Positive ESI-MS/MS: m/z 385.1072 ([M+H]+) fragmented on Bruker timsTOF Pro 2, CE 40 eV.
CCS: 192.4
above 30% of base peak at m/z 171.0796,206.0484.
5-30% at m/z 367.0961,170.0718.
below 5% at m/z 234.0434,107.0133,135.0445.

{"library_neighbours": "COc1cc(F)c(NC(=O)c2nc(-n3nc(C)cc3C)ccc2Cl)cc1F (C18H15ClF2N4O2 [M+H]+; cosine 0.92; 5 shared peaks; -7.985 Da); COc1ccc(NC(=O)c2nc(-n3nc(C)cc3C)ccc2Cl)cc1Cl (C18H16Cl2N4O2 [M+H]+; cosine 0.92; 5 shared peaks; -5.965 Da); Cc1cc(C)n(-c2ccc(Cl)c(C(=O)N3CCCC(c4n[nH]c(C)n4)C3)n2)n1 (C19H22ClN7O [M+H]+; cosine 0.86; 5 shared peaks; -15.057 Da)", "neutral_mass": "384.0989", "formula": "C19H17ClN4O3", "name": "3-chloro-N-(2,3-dihydro-1,4-benzodioxin-6-yl)-6-(3,5-dimethyl-1H-pyrazol-1-yl)pyridine-2-carboxamide", "smiles": "Cc1cc(C)n(-c2ccc(Cl)c(C(=O)Nc3ccc4c(c3)OCCO4)n2)n1"}
